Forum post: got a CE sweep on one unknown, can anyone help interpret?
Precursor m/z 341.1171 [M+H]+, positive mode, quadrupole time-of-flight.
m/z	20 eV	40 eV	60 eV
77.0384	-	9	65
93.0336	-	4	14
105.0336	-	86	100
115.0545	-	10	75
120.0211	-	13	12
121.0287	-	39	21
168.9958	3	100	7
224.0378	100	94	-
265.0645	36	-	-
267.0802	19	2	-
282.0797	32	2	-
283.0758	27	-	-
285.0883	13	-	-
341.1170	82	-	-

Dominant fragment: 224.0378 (C10H10NO3S+) at low energy, 105.0336 (C7H5O+) at high energy.
formula: C15H20N2O5S
name: N-[(1,3-dioxan-2-yl)methyl]-3-[(prop-2-en-1-yl)sulfamoyl]benzamide
smiles: C=CCNS(=O)(=O)c1cccc(C(=O)NCC2OCCCO2)c1
